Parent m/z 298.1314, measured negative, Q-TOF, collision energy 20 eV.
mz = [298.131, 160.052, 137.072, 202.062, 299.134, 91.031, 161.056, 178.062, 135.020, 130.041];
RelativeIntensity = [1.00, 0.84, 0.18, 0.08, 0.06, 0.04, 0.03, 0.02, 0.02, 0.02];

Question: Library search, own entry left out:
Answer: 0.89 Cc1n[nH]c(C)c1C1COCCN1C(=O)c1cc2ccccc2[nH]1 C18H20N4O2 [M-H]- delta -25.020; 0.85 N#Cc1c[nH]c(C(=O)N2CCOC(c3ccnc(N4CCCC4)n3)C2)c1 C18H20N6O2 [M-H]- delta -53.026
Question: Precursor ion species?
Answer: [M-H]-
Question: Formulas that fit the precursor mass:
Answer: C15H17N5O2 (+1.5 ppm), C9H23Cl2N7 (-1.7 ppm), C14H21NO6 (+6.0 ppm); 25 CHNOPSFCl formulas within 10 ppm
Question: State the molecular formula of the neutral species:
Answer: C15H17N5O2
Question: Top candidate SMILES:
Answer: Cc1n[nH]c(C)c1C1COCCN1C(=O)c1ccc(C#N)[nH]1
